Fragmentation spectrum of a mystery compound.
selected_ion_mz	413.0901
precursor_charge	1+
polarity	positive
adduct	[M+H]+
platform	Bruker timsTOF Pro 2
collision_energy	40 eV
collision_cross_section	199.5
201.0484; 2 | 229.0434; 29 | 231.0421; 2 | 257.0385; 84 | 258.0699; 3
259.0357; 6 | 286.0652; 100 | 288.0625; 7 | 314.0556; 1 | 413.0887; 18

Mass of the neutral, [M+H]+ basis: 413.0901 - 1.0073 = 412.0828 Da
Of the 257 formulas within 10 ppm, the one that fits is C17H15F3N4O3S (+2.7 ppm, RDBE 11).
MS2 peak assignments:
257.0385 C13H9N2O2S+, loss of C4H7F3N2O
229.0434 C12H9N2OS+, loss of C5H7F3N2O2
Substructures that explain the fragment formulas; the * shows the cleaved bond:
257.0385 *C(=O)c1sc2nc(-c3ccco3)nc(C)c2c1C
229.0434 *c1sc2nc(-c3ccco3)nc(C)c2c1C
The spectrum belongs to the C17H15F3N4O3S compound Cc1nc(-c2ccco2)nc2sc(C(=O)NCC(=O)NCC(F)(F)F)c(C)c12.
